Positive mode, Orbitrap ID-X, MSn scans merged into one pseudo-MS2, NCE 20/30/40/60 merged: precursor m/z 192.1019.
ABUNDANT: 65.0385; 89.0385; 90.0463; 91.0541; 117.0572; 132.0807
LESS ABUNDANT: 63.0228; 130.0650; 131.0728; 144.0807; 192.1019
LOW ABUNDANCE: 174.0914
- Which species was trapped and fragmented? [M+H]+
- Formula, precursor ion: C11H14NO2+
- What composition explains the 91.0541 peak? C7H7+
- What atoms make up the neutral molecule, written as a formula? C11H13NO2
- Record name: 2-(1-methyl-2,3-dihydro-1H-indol-3-yl)acetic acid
- Structure, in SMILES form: CN1CC(CC(=O)O)c2ccccc21
